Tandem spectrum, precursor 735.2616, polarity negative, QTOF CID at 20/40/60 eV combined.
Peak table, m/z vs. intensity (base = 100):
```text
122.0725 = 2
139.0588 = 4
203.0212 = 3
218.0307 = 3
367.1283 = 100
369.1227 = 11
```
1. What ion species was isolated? [2M-H]-
2. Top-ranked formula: C16H24N4O2S2
3. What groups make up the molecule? tertiary amine; sulfonamide; piperazine; thiophene; imidazole
4. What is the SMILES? CN1CCN(S(=O)(=O)c2ccc(C(C)(C)C)s2)CC1c1ncc[nH]1
